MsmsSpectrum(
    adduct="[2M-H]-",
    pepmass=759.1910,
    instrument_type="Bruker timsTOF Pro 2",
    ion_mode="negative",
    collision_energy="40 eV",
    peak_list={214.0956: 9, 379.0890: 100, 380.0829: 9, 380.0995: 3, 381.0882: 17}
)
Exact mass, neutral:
380.0977
What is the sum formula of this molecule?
C16H20N4O3S2
